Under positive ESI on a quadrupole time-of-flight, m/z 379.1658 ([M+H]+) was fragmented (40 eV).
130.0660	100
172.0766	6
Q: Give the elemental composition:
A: C22H22N2O4
Q: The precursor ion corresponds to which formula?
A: C22H23N2O4+
Q: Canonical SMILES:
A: CC(=O)N1C=Cc2ccccc2C1CC(=O)NC(Cc1ccccc1)C(=O)O
